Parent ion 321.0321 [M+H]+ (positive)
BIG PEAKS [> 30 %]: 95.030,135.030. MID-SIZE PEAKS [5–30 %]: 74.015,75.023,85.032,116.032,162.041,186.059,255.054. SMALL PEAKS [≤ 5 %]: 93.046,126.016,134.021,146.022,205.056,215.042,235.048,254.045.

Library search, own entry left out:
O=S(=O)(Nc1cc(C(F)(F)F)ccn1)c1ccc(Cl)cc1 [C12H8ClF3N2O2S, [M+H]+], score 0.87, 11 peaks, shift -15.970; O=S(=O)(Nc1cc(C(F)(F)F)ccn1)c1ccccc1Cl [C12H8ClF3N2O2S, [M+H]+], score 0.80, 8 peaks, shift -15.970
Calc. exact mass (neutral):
320.0243
What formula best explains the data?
C12H8F4N2O2S
Report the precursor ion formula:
C12H9F4N2O2S+
Top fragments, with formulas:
146.022 C6H3F3N+; 75.023 C6H3+; 74.015 C6H2+
Proposed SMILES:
FC(F)(F)c1ccnc(NS(=O)(=O)c2cccc(F)c2)c1
MS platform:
Bruker timsTOF Pro 2
CE:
60 eV
Collision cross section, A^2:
163.7
